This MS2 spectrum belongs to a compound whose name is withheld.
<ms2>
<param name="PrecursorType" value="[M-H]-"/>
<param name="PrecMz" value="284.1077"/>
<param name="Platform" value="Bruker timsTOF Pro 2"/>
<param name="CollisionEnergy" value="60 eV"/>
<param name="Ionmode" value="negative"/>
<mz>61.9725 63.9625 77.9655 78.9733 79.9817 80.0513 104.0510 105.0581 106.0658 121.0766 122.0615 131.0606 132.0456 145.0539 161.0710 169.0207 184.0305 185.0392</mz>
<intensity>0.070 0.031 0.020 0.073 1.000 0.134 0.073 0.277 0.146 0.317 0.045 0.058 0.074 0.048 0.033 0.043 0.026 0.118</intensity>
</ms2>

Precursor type [M-H]-; M(neutral) = 284.1077 + 1.0073 = 285.1150 Da.
Accurate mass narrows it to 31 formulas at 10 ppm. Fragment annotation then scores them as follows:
C12H19N3O3S +0.9 ppm, 100%
C12H17ClFN5 -2.4 ppm, 85%
C8H18F2N5O2P -5.8 ppm, 79%
C13H20NO4P +7.0 ppm, 80%
m/z 78.9733 unexplained by C12H17ClFN5; explained by C12H19N3O3S as HNO2S-.
We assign C12H19N3O3S, which fits the MS/MS peaks best (+0.9 ppm; RDBE = 5).
Product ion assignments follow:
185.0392 C7H9N2O2S-, loss of C5H9NO
132.0456 C8H6NO-, loss of C4H12N2O2S
106.0658 C7H8N-, loss of C5H10N2O3S
105.0581 C7H7N-, loss of C5H11N2O3S
104.0510 C7H6N-, loss of C5H12N2O3S
80.0513 C5H6N-, loss of C7H12N2O3S
79.9817 H2NO2S-, loss of C12H16N2O
Likely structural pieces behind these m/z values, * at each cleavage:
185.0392 *Nc1cc(C)cc(S(N)(=O)=O)c1
132.0456 *C(=O)Nc1cc(*)cc(C)c1
106.0658 *Nc1cc(*)cc(C)c1
105.0581 *Nc1cc(*)cc(C)c1
Our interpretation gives (2R)-2-amino-3-methyl-N-(3-methyl-5-sulfamoylphenyl)butanamide (C12H19N3O3S): Cc1cc(NC(=O)C(N)C(C)C)cc(S(N)(=O)=O)c1
Closely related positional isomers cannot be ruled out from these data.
